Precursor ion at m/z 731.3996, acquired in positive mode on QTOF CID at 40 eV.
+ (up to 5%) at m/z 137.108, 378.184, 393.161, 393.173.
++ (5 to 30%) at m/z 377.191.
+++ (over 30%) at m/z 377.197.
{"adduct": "[2M+Na]+", "neutral_mass": "354.2056", "formula": "C20H26N4O2", "name": "5-(1-acetylpiperidin-2-yl)-1-methyl-N-[1-(pyridin-2-yl)ethyl]-1H-pyrrole-2-carboxamide", "smiles": "CC(=O)N1CCCCC1c1ccc(C(=O)NC(C)c2ccccn2)n1C"}
